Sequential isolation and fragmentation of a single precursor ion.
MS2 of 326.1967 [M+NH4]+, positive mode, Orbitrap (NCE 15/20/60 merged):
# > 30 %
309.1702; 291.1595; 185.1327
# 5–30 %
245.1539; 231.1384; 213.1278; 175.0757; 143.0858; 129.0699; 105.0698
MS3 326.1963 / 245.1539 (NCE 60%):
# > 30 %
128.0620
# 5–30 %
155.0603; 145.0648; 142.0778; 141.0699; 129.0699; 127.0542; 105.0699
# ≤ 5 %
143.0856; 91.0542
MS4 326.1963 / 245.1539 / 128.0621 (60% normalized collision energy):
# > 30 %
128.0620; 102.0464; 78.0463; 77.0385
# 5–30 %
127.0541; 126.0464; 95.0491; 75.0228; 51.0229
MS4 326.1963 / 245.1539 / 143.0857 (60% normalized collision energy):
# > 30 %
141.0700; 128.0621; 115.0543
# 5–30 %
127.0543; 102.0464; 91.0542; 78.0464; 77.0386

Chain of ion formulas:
C17H28NO5+, minus CH7NO3 gives C16H21O2+, minus C6H13O2 gives C10H8+
C17H28NO5+, minus CH7NO3 gives C16H21O2+, minus C5H10O2 gives C11H11+
1. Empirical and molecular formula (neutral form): C17H24O5
2. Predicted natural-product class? Terpenoids > Sesquiterpenoids > Germacrane sesquiterpenoids
3. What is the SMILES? C=C1C(=O)OC2CC(C)=C(C(C)CCCOC(C)=O)C(O)C12
4. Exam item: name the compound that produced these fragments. Inulicin
5. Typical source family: Asteraceae
